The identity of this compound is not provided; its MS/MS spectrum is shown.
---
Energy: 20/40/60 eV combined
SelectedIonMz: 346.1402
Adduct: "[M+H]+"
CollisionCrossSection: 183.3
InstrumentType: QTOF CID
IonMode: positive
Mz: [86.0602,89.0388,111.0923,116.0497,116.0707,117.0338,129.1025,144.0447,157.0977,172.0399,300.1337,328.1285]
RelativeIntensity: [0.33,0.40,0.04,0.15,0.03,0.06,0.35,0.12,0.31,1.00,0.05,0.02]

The [M+H]+ assignment implies a neutral mass of 346.1402 - 1.0073 = 345.1329 Da.
Neutral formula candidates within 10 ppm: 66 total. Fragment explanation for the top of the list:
C9H21ClFN7O4 +0.5 ppm, 74%
C17H19N3O5 +1.3 ppm, 100%
C15H24FN3OS2 -4.5 ppm, 83%
C15H16FN7O2 -5.9 ppm, 99%
C8H18F3N9OS +6.4 ppm, 76%
Best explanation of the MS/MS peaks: C17H19N3O5 (+1.3 ppm, RDBE 10).
Given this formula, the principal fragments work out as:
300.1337 C16H18N3O3+, loss of formic acid (or H2O + CO) (CH2O2)
172.0399 C10H6NO2+, loss of C7H14N2O3
157.0977 C7H13N2O2+, loss of C10H7NO3
144.0447 C9H6NO+, loss of C8H14N2O4
129.1025 C6H13N2O+, loss of C11H7NO4
116.0497 C8H6N+, loss of C9H14N2O5
111.0923 C6H11N2+, loss of C11H9NO5
89.0388 C7H5+, loss of C10H15N3O5
86.0602 C4H8NO+, loss of C13H12N2O4
Conclusion: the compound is CC(=O)NCCN(C(=O)c1ccc(-c2cnco2)cc1)C(C)C(=O)O, formula C17H19N3O5.
Stereochemistry: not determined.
